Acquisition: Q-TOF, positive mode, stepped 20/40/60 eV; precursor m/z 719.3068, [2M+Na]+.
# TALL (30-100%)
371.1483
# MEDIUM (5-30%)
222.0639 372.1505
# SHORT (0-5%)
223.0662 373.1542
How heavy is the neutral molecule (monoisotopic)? 348.1586. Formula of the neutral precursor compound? C20H20N4O2. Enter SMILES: O=C(Nc1ccn(Cc2ccccc2)n1)N1CCc2ccc(O)cc2C1.
